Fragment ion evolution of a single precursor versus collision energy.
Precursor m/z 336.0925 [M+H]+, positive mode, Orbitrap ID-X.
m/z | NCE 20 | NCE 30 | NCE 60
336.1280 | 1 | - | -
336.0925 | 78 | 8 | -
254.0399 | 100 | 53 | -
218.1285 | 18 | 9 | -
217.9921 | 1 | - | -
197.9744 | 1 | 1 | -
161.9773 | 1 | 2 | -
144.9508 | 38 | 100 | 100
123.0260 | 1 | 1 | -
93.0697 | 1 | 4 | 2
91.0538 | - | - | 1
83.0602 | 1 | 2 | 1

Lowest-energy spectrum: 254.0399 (C12H13ClNOS+) on top. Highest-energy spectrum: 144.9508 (C5H2ClOS+) on top.
Formula: C16H18ClN3OS
Smiles: Cc1cnn(C2CC3CCC(C2)N3C(=O)c2ccc(Cl)s2)c1
